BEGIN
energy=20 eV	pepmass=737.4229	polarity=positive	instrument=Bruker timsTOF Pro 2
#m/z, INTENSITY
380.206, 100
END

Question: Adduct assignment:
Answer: [2M+Na]+
Question: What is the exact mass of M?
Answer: 357.2165
Question: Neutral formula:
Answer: C19H27N5O2
Question: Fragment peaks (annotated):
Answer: 380.206 C19H27N5NaO2+
